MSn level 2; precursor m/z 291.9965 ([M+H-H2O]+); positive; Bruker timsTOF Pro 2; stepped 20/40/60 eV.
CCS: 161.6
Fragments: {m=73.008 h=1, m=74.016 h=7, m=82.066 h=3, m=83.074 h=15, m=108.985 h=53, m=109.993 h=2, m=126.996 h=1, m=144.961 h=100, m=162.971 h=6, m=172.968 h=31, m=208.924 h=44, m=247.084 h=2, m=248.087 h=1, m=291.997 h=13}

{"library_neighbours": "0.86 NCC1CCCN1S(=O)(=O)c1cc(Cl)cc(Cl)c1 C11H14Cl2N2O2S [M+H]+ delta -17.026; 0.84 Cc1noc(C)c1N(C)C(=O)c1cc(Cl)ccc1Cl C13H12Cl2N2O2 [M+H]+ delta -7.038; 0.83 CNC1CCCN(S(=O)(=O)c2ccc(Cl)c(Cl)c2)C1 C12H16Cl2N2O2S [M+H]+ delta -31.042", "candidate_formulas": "C13H6F2NO4P (-1.5 ppm), C11H13Cl2NO3S (+1.5 ppm), C9H3F4N3O5 (-3.5 ppm), C9H9ClFN3O4S (+3.7 ppm), C8H17Cl2NO3S2 (-9.4 ppm); 70 CHNOPSFCl formulas within 10 ppm", "formula": "C11H13Cl2NO3S", "rdbe": "5", "smiles": "CC1(O)CC(NS(=O)(=O)c2cc(Cl)cc(Cl)c2)C1", "name": "3,5-dichloro-N-[(1r,3s)-3-hydroxy-3-methylcyclobutyl]benzene-1-sulfonamide"}
